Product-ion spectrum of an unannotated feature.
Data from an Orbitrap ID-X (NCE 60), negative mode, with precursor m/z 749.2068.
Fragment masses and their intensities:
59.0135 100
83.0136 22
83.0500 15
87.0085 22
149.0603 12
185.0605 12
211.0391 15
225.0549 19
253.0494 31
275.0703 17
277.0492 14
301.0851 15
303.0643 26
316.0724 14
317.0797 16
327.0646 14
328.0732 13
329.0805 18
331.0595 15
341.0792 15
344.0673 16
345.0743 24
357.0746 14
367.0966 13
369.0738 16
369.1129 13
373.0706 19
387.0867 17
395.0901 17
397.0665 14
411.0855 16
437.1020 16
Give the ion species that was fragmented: [M-H]-
Computed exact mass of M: 750.2160
What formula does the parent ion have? C38H37O16-
Which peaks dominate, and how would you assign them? 345.0743 C21H13O5-; 253.0494 C15H9O4-; 59.0135 C2H3O2-
Give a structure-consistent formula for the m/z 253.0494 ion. C15H9O4-
What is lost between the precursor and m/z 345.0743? C17H24O11
Marker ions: 59.0135 = acetate or sugar cross-ring ion
MolecularFormula: C38H38O16
Total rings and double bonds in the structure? 20
Assign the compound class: Lignans, neolignans and related compounds
Predicted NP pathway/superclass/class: Polyketides / Polycyclic aromatic polyketides / Angucyclines
Which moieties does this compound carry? ester; ketone; phenol; alcohol; benzene ring; epoxide
2D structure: CC(=O)OC(C)C1C(C)(O)CC(=O)C23OC12C(=O)c1ccc(-c2ccc4c(c2O)C(O)C25OC2(C4=O)C(C(C)OC(C)=O)C(C)(O)CC5=O)c(O)c1C3O
Identify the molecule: Julichrome Q3-3
